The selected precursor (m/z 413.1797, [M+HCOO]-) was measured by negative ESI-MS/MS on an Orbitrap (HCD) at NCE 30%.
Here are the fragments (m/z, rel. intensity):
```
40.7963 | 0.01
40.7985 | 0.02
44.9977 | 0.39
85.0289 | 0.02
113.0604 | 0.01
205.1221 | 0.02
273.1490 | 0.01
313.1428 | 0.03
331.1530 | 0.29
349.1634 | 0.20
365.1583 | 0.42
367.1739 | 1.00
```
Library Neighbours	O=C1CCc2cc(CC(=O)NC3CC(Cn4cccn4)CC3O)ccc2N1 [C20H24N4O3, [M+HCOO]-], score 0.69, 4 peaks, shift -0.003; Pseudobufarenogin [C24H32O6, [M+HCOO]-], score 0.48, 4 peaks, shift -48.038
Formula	C19H28O7
Rdbe	6
Class	Terpene lactones
Np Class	Terpenoids > Triterpenoids
Groups	lactone; alcohol
Name	Longilactone, delta-4(18)-Isomer, 2alpha-alcoho
Smiles	C1(O)C(O)CC(=C)C2C(O)C3OC(=O)C4C(C)C(O)C(O)C(C12C)C34C
Reported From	Eurycoma longifolia
